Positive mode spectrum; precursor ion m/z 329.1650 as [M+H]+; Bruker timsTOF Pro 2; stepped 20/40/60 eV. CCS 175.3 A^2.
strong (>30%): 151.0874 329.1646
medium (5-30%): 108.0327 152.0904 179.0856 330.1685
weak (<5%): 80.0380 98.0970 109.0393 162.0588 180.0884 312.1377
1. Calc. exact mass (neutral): 328.1569
2. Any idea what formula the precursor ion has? C14H25N4O3S+
3. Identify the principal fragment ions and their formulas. 151.0874 C8H11N2O+; 108.0327 C5H4N2O+
4. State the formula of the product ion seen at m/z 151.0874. C8H11N2O+
5. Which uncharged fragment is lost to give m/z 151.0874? C6H14N2O2S
6. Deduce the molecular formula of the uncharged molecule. C14H24N4O3S
7. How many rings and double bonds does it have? 5
8. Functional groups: amide; sulfonamide; piperidine; pyrazole
9. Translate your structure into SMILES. CC(C)Cc1cc(C(=O)N2CCCC(CS(N)(=O)=O)C2)[nH]n1
